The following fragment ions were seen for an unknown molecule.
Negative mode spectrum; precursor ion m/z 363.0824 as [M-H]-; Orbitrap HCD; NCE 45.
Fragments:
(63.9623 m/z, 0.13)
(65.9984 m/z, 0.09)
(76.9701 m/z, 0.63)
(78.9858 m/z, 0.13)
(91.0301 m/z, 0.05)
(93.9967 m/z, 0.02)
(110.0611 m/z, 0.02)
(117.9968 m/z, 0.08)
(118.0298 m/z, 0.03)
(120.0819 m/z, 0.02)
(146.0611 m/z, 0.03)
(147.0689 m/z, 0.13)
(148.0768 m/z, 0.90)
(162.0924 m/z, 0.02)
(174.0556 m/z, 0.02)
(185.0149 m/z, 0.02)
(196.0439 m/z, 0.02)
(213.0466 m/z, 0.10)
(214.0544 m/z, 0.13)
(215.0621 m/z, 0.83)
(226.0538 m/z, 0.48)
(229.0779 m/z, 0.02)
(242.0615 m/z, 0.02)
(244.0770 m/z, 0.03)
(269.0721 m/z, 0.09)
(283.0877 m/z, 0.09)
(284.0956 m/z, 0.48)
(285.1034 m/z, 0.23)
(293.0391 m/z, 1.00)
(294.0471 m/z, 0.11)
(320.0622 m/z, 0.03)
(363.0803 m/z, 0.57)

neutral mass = 364.0893
precursor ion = C17H16FN2O4S-
fragments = 285.1034 C16H14FN2O2-, 226.0538 C10H12NO3S-, 215.0621 C12H8FN2O-, 148.0768 C9H10NO-, 76.9701 CHO2S-
formula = C17H17FN2O4S
rdbe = 10
class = Organoheterocyclic compounds > Benzoxazines > Benzoxazinones
groups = lactam, aniline nitrogen, sulfonamide, benzene ring, aryl fluoride
smiles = CC1(C)Oc2cc(NS(C)(=O)=O)ccc2N(c2ccc(F)cc2)C1=O
